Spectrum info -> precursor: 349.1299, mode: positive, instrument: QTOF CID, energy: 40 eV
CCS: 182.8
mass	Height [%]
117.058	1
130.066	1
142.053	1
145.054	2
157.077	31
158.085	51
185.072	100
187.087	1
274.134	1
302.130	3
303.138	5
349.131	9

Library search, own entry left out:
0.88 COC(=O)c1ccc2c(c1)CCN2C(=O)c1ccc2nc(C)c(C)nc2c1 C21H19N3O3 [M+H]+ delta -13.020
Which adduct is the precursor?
[M+H]+
Which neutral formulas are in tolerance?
C19H16N4O3 (+1.1 ppm), C16H20ClF3N2O (+2.9 ppm), C10H22ClFN4O6 (+4.1 ppm), C9H14F6N8 (-5.6 ppm), C12H25FO8S (-8.0 ppm); 89 CHNOPSFCl formulas within 10 ppm
Identify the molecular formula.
C19H16N4O3
RDBE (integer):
14
Propose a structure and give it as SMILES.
Cc1nc2ccc(C(=O)N3CCc4ccc([N+](=O)[O-])cc43)cc2nc1C
